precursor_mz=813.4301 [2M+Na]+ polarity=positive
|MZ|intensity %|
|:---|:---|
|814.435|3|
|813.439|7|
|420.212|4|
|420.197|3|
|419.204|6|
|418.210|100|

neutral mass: 395.2209
formula: C23H29N3O3
fragments: 418.210 C23H29N3NaO3+
instrument: Bruker timsTOF Pro 2
collision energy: 20 eV
ccs: 284.0
